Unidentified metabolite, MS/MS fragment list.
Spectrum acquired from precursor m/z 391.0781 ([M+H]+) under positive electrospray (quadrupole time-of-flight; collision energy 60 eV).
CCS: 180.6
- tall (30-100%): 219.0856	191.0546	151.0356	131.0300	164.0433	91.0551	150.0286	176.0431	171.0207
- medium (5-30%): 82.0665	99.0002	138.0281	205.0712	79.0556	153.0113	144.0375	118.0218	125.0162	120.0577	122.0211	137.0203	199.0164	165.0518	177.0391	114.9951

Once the [M+H]+ adduct is accounted for, M = 391.0781 - 1.0073 = 390.0708 Da.
209 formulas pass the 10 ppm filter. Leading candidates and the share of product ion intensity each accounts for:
C15H14ClF3N4O3 +0.4 ppm, 100%
C14H15FN2O10 -0.6 ppm, 100%
C13H11ClN10O3 +1.1 ppm, 100%
C12H11N10O4P +1.5 ppm, 100%
Candidates C15H14ClF3N4O3 and C14H15FN2O10 explain the spectrum equally; C15H14ClF3N4O3 is correct (+0.4 ppm, RDBE 9).
Here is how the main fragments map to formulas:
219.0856 C8H10F3N4+, loss of C7H5ClO3
191.0546 C6H6F3N4+, loss of C9H9ClO3
176.0431 C6H5F3N3+, loss of C9H10ClNO3
171.0207 C8H8ClO2+, loss of C7H7F3N4O
164.0433 C5H5F3N3+, loss of C10H10ClNO3
138.0281 C3H3F3N3+, loss of C12H12ClNO3
82.0665 C5H8N+, loss of C10H7ClF3N3O3
Likely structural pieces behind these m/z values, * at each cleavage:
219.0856 *CCN1CCn2c(nnc2C(F)(F)F)C1
191.0546 *N1CCn2c(nnc2C(F)(F)F)C1
176.0431 *CCn1c(C*)nnc1C(F)(F)F
171.0207 *COc1ccc(C(*)=O)cc1Cl
Answer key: 3-chloro-4-{2-[3-(trifluoromethyl)-5H,6H,7H,8H-[1,2,4]triazolo[4,3-a]pyrazin-7-yl]ethoxy}benzoic acid (C15H14ClF3N4O3); SMILES O=C(O)c1ccc(OCCN2CCn3c(nnc3C(F)(F)F)C2)c(Cl)c1
